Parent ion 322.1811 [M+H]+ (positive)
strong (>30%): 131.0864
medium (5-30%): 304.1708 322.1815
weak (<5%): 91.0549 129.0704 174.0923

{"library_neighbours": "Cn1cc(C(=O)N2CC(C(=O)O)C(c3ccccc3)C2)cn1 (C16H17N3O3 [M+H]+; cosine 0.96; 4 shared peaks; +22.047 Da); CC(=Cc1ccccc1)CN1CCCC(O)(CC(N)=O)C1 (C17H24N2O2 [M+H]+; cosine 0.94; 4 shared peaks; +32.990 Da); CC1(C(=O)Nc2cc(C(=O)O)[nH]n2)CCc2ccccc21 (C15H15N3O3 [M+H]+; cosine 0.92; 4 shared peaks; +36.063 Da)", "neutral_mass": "321.1729", "candidate_formulas": "C8H22F3N7O3 (+0.6 ppm), C21H23NO2 (+2.9 ppm), C13H28ClN5S (-4.9 ppm), C14H28FN3S2 (+9.2 ppm); 23 CHNOPSFCl formulas within 10 ppm", "formula": "C21H23NO2", "diagnostic_ions": "91.0549 = benzyl/tropylium", "groups": "amide; alcohol; benzene ring", "smiles": "O=C(NC1CC(c2ccccc2)C1)C1(O)CCc2ccccc2C1", "instrument": "Bruker timsTOF Pro 2", "collision_energy": "20 eV", "ccs": "181.1"}
